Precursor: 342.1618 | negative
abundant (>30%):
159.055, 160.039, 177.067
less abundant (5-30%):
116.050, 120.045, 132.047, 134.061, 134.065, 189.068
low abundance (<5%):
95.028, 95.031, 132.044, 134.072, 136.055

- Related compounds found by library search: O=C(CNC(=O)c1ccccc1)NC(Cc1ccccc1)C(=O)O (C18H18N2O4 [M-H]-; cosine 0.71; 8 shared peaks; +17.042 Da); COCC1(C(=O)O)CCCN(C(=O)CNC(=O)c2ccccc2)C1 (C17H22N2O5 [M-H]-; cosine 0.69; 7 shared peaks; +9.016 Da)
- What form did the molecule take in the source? [M-H]-
- Formula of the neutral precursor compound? C19H22FN3O2
- Annotated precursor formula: C19H21FN3O2-
- Assign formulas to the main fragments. 177.067 C9H9N2O2-, 160.039 C9H6NO2-, 159.055 C9H7N2O-, 120.045 C7H6NO-, 116.050 C8H6N-
- Inferred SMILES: CN(C)C(CNC(=O)CNC(=O)c1ccccc1)c1cccc(F)c1
- MS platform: Bruker timsTOF Pro 2
- CE: 40 eV
- Collision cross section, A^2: 182.5
